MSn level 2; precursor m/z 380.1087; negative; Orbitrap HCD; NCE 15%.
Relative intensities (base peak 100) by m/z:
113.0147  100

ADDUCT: [M-H]-
FORMULA: C17H20FN3O4S
GROUPS: methoxy, sulfonamide, benzene ring, pyrimidine, aryl fluoride
SMILES: c1(OC)cccc(S(=O)(=O)NC2CCC(Oc3ncc(F)cn3)CC2)c1
